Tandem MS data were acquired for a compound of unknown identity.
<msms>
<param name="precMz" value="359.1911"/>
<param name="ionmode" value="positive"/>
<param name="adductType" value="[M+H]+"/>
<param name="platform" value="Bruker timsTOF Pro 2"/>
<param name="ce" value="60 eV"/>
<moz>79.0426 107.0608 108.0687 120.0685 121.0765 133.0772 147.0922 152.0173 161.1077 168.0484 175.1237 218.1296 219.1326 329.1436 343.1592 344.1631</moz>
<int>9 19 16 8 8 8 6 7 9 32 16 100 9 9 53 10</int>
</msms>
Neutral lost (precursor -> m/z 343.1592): CH4. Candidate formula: C19H26N4OS. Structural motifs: amide, aniline nitrogen, pyridine, piperidine, thiazole. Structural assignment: CC(C)(C)c1nc(C(=O)NCC2CCN(c3ccncc3)CC2)cs1.
